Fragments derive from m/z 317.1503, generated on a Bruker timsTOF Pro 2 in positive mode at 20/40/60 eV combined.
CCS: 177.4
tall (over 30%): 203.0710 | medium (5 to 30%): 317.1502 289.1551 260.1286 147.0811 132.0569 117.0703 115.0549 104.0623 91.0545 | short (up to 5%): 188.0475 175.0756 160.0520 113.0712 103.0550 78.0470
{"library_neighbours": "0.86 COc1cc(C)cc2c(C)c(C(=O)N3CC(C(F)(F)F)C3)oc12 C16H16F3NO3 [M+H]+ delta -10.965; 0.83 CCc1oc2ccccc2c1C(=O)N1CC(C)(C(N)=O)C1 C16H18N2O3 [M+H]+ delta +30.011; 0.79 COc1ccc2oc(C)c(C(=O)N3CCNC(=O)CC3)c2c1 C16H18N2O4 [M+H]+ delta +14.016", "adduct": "[M+H]+", "formula": "C17H20N2O4", "precursor_ion": "C17H21N2O4+", "fragments": "260.1286 C15H18NO3+; 203.0710 C12H11O3+; 147.0811 C10H11O+", "rdbe": "9", "smiles": "COc1cc(C)cc2c(C)c(C(=O)N3CC(=O)NC(C)C3)oc12"}
